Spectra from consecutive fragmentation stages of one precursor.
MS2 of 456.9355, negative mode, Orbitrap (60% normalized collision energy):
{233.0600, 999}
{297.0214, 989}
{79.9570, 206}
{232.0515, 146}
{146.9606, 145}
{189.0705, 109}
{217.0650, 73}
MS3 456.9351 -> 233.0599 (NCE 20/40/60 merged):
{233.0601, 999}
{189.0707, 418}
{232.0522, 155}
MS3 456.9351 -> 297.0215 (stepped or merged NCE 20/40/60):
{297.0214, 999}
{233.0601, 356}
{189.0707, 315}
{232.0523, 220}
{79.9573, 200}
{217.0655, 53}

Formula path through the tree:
C16H9O10S3- -(O6S2)-> C16H9O4S-
Adduct: [M-H]-
Formula: C16H10O10S3
Name: 8-Hydroxypyrene-1,3,6-trisulfonic acid
Smiles: O=S(=O)(O)c1cc(O)c2ccc3c(S(=O)(=O)O)cc(S(=O)(=O)O)c4ccc1c2c34
